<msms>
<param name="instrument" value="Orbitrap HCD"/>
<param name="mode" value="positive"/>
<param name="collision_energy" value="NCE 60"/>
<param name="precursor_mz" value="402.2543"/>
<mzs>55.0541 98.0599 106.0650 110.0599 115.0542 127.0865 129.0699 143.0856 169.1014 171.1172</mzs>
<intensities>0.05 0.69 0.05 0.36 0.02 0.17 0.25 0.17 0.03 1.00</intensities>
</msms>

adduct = [M+H]+
neutral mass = 401.2467
precursor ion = C26H32N3O+
fragments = 171.1172 C13H15+; 110.0599 C6H8NO+; 98.0599 C5H8NO+
formula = C26H31N3O
smiles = O=C1NCN(c2ccccc2)C12CCN(C1CCC3CCCc4cccc1c43)CC2
